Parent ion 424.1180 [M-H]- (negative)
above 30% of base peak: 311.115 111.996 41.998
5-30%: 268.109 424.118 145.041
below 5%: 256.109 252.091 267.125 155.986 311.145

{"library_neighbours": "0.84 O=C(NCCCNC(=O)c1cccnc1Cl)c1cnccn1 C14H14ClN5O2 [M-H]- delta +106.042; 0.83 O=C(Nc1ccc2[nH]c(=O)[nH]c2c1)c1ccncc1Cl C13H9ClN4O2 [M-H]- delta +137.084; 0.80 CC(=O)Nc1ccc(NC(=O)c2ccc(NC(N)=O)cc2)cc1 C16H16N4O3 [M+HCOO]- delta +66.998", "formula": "C21H20ClN5O3", "smiles": "O=C(NCC1CCCN(C(=O)c2n[nH]c3ccccc3c2=O)C1)c1ccncc1Cl", "instrument": "Orbitrap ID-X", "collision_energy": "45% (normalized)"}
